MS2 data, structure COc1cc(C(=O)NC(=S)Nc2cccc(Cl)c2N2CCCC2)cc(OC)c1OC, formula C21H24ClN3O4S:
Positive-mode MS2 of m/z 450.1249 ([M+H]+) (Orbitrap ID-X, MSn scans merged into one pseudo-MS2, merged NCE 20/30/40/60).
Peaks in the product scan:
tall (>30%): [153.021, 184.993, 196.993, 239.040]
medium (5-30%): [55.054, 90.034, 117.045, 118.053, 150.025, 152.014, 154.062, 169.086, 195.065, 212.092]
short (<5%): [44.979, 65.038, 127.018, 138.067, 145.051, 197.084]
